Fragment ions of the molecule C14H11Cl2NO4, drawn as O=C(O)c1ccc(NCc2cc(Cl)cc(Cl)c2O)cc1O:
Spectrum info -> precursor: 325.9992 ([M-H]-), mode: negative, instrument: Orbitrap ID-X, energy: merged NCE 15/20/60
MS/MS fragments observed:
m/z          INTENSITY
65.9981      0.03
66.0345      0.03
67.0186      0.03
90.0346      0.02
108.0452     0.64
134.0247     0.04
152.0351     1.00
325.9980     0.07
